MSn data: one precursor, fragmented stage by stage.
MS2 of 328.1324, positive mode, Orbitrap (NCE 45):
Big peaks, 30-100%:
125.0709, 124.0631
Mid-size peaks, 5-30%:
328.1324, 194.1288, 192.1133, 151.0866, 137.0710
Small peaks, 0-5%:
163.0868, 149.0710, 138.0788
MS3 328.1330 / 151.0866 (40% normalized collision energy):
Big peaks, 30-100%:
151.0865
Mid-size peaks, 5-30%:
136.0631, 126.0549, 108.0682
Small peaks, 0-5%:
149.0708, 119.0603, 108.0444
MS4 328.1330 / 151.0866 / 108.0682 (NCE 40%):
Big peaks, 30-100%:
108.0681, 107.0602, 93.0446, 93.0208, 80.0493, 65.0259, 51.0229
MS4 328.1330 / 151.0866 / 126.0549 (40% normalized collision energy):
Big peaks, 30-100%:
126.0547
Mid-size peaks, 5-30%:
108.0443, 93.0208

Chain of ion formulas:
C14H22N3O4S+, minus C6H11NO3S gives C8H11N2O+, minus C2H3O gives C6H8N2+
- Precursor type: [M+H]+
- State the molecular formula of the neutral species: C14H21N3O4S
- Output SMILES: COc1ccnc(N2CCN(S(=O)(=O)C3CCOC3)CC2)c1
